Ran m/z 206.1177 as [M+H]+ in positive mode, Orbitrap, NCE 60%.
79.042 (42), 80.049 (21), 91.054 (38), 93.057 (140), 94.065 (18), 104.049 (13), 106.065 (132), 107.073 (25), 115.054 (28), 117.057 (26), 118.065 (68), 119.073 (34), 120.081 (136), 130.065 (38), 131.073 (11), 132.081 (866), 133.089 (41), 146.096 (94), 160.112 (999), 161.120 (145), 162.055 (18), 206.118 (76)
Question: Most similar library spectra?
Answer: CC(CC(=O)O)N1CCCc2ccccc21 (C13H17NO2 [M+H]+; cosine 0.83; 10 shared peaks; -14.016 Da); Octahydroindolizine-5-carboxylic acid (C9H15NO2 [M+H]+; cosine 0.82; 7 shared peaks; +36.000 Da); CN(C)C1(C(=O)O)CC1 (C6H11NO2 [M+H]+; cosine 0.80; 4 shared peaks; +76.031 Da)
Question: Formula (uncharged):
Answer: C12H15NO2
Question: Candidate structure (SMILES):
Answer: O=C(O)C1(c2cccnc2)CCCCC1
